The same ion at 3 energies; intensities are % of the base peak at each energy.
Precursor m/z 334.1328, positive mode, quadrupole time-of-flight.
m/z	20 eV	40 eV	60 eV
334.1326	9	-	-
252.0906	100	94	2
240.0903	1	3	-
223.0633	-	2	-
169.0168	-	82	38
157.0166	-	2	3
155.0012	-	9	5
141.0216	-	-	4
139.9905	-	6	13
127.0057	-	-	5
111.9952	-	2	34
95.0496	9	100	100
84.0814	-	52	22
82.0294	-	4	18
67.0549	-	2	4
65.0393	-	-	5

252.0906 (C12H15ClN3O+) rules the low-energy spectrum, and 95.0496 (C6H7O+) rules the high-energy one.
ADDUCT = [M+H]+
FRAGMENTS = 252.0906 C12H15ClN3O+, 169.0168 C7H6ClN2O+, 139.9905 C6H3ClNO+, 111.9952 C5H3ClN+, 95.0496 C6H7O+, 84.0814 C5H10N+, 82.0294 C4H4NO+
FORMULA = C17H20ClN3O2
SMILES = Cc1ccoc1CNc1ncc(C(=O)N2CCCCC2)cc1Cl
